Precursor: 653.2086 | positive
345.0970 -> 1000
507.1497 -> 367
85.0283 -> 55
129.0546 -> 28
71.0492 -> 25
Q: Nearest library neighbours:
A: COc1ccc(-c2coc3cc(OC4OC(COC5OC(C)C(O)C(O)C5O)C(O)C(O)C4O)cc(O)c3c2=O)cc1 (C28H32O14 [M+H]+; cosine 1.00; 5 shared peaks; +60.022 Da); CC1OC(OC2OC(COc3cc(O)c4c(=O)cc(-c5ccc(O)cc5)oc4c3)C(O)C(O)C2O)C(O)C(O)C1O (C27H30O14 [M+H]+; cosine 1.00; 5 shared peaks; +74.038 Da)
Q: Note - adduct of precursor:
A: [M+H]+
Q: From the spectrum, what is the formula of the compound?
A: C30H36O16
Q: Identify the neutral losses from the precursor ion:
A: C6H10O4 (an anhydro-deoxyhexose) to 507.1497
Q: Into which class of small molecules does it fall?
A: Flavonoids / Flavonoid glycosides
Q: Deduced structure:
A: COc1cc(-c2cc(=O)c3c(O)cc(OC4OC(COC5OC(C)C(O)C(O)C5O)C(O)C(O)C4O)cc3o2)cc(OC)c1OC
Q: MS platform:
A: Orbitrap ID-X
Q: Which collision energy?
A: NCE 20
